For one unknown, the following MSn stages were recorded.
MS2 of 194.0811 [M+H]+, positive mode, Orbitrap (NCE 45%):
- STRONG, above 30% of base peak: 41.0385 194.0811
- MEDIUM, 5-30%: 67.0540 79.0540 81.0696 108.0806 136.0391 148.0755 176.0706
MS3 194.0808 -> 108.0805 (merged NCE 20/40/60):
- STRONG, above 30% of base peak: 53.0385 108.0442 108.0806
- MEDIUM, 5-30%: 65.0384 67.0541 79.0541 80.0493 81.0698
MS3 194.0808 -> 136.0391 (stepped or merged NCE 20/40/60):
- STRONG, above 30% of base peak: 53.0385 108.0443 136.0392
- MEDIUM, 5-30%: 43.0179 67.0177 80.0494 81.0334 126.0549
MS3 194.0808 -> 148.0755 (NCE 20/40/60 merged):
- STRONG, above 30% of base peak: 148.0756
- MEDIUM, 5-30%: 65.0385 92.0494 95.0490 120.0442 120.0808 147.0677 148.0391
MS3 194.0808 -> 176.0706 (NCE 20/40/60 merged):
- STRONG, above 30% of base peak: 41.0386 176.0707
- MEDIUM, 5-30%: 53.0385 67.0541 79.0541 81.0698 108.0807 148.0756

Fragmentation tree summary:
C10H12NO3+ -(C3H2O3)-> C7H10N+
C10H12NO3+ -(C3H6O)-> C7H6NO2+
C10H12NO3+ -(CH2O2)-> C9H10NO+
C10H12NO3+ -(H2O)-> C10H10NO2+
FORMULA: C10H11NO3
SMILES: C(=O)(O)c1cn(C2CC2)c(C)cc1=O
